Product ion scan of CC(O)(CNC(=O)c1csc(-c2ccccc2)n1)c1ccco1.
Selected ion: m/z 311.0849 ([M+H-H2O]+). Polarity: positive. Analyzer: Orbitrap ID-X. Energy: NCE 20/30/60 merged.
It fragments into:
206.0270|100
160.0215|39 "C9H6NS+"
311.0853|37 "C17H15N2O2S+"
293.0748|25 "C17H13N2OS+"
283.0903|20 "C16H15N2OS+"
56.9793|9
116.0493|8 "C8H6N+"
190.0322|5 "C10H8NOS+"
79.0541|4 "C6H7+"
133.0105|3
146.0597|3
84.9740|2
178.0321|2
95.0489|2 "C6H7O+"
188.0276|2
205.0431|2 "C10H9N2OS+"
